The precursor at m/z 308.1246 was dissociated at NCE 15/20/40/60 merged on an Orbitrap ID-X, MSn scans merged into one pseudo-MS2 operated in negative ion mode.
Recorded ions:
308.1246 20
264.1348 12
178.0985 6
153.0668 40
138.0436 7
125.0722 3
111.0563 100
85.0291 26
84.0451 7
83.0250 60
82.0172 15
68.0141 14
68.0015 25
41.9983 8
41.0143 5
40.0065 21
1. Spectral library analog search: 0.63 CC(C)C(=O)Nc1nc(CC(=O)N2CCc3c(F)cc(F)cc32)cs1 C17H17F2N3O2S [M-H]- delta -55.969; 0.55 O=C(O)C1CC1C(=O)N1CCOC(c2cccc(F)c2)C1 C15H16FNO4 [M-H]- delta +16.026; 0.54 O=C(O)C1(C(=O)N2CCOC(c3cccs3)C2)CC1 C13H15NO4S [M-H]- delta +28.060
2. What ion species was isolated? [M-H]-
3. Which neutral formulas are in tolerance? C17H24ClNS (+0.3 ppm), C9H20ClN7O3 (+0.8 ppm), C14H19N3O5 (-1.9 ppm), C20H17F2N (-3.3 ppm), C14H25ClFNOS (-3.4 ppm); 13 CHNOPSFCl formulas within 5 ppm
4. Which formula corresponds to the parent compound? C14H19N3O5
5. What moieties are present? carboxylic acid; amide; morpholine
6. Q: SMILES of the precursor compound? C(C)(C)c1nc(C2CN(C(=O)C3(C(=O)O)CC3)CCO2)no1
